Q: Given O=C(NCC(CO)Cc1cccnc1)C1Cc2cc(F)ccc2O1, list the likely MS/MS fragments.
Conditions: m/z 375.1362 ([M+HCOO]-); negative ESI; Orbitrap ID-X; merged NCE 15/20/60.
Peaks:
strong (>30%): 329.131 [C18H18FN2O3-] 137.041 [C8H6FO-]
medium (5-30%): 44.998 162.036 [C9H5FNO-]
weak (<5%): 135.025 [C8H4FO-] 180.047 [C9H7FNO2-]
